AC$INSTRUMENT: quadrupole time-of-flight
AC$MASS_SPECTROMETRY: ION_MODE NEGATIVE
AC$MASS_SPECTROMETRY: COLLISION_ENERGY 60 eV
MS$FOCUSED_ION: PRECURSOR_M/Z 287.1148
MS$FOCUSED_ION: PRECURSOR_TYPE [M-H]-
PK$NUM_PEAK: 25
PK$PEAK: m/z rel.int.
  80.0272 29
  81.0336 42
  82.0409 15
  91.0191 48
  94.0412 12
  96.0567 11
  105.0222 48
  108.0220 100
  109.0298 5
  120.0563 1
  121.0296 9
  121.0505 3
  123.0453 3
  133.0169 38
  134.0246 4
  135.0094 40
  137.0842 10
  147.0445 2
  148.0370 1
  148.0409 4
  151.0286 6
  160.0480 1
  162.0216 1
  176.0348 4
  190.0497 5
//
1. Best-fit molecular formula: C14H16N4O3
2. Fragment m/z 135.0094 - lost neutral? C7H12N4
3. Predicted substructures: amide; phenol; methoxy; benzene ring
4. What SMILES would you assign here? COc1ccc(C(=O)NC2CCc3ncnn3C2)c(O)c1
